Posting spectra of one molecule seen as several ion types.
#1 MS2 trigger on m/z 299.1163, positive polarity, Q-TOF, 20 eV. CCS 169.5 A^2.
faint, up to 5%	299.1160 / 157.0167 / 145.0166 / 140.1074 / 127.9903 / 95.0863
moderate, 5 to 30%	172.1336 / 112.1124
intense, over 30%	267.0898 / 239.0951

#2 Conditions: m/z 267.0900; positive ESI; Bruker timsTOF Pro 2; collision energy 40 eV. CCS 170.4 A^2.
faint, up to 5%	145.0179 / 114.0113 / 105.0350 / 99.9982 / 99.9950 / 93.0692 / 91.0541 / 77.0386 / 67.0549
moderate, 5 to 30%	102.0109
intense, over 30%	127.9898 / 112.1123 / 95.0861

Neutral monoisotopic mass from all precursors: 298.1090 from 299.1163 as [M+H]+; 298.1089 from 267.0900 as [M+H-CH3OH]+.
{"formula": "C14H19ClN2O3", "fragments": "from the [M+H-CH3OH]+ precursor, 127.9898 C5H3ClNO+; 112.1123 C7H14N+; 102.0109 C4H5ClN+; 95.0861 C7H11+; 93.0692 C7H9+", "smiles": "COC(=O)C1(CNC(=O)c2cc(Cl)c[nH]2)CCCCC1"}
